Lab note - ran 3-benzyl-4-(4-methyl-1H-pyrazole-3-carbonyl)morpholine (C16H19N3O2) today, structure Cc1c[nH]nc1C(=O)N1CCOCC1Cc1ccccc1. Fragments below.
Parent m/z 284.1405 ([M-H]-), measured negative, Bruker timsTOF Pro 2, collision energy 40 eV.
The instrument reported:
mz: [150.0674,134.0701,133.0652,131.0503,125.0347,120.0573,115.0554,106.0402,103.0556,103.0528,81.0468,77.0393]
height: [34.5,6.5,12.4,29.4,10.5,13.6,10.7,6.2,14.9,2.8,100.0,4.5]
annotation: ["C7H8N3O-",null,"C9H9O-","C9H7O-",null,"C6H6N3-","C9H7-","C5H4N3-","C8H7-",null,"C4H5N2-","C6H5-"]
